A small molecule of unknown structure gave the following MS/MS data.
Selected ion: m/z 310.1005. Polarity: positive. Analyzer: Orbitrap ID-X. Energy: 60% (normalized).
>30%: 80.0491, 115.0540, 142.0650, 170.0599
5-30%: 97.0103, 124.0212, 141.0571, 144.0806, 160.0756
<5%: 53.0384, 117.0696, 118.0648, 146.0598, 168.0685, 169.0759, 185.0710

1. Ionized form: [M+H]+
2. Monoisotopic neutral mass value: 309.0936
3. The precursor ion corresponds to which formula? C17H16N3OS+
4. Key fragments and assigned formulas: 185.0710 C11H9N2O+; 170.0599 C11H8NO+; 144.0806 C10H10N+; 142.0650 C10H8N+; 141.0571 C10H7N+; 124.0212 C6H6NS+; 97.0103 C5H5S+
5. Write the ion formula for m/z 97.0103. C5H5S+
6. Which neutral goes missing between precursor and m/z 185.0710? C6H7NS
7. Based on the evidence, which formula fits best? C17H15N3OS
8. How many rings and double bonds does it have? 12
9. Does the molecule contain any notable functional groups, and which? amide, benzene ring, thiophene
10. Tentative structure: Cc1ccsc1C=NNC(=O)c1ccc(-n2cccc2)cc1
11. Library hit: N'-[(3-methyl-2-thienyl)methylene]-4-(1H-pyrrol-1-yl)benzohydrazide
